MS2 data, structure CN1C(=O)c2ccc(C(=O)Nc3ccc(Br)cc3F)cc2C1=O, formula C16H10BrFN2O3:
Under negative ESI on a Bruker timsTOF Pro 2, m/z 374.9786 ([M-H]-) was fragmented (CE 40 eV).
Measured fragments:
large (above 30% of base peak) | 78.920
medium (5-30%) | 354.974	195.942	160.041
Collision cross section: 176.4
